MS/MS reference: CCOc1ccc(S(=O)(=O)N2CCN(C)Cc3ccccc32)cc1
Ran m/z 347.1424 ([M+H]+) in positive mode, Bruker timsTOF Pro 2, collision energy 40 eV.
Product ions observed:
big peaks [30-100%]: 117.0578 [C8H7N+], 118.0656 [C8H8N+], 130.0657 [C9H8N+] | mid-size peaks [5-30%]: 120.0813 [C8H10N+], 132.0814 [C9H10N+], 134.0843 [C8H10N2+], 147.0926 [C9H11N2+], 161.1080 [C10H13N2+]
